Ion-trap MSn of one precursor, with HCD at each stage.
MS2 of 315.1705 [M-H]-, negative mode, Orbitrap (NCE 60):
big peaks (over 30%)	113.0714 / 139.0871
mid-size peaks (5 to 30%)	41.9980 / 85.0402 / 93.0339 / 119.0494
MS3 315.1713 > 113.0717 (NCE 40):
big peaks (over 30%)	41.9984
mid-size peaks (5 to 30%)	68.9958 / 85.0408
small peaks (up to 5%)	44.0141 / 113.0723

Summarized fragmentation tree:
C18H23N2O3- -(C13H14O2)-> C5H9N2O-
FORMULA: C18H24N2O3
SMILES: CCCC(=O)N1CCCC1C(=O)NC1COc2ccccc2C1
